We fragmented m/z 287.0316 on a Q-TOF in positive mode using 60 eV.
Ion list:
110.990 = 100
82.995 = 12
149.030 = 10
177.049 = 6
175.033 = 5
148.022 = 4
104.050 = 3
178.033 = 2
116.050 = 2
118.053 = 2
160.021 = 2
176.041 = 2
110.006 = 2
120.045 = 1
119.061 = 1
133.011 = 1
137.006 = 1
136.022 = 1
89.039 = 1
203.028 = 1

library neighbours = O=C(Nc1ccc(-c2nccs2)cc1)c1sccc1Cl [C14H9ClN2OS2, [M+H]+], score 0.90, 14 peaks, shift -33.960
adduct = [M+H]+
neutral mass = 286.0235
formula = C14H10N2OS2
fragments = 177.049 C9H9N2S+, 175.033 C9H7N2S+, 110.990 C5H3OS+, 82.995 C4H3S+
groups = amide, benzene ring, thiophene, thiazole
smiles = O=C(Nc1ccc(-c2nccs2)cc1)c1cccs1
